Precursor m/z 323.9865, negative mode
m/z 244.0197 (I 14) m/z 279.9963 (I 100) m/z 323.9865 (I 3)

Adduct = [M-H]-
Candidate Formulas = C11H13Cl2NO4S (-1.4 ppm), C9H5FN7O2PS (-2.9 ppm), C9H2F2N7O3P (+4.0 ppm), C12H8ClN3O4S (+4.2 ppm), C7H14ClFNO6PS (-4.4 ppm); 44 CHNOPSFCl formulas within 5 ppm
Formula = C11H13Cl2NO4S
Smiles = CC(C)CNS(=O)(=O)c1cc(C(=O)O)c(Cl)cc1Cl
Instrument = Orbitrap ID-X
Collision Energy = NCE 20%
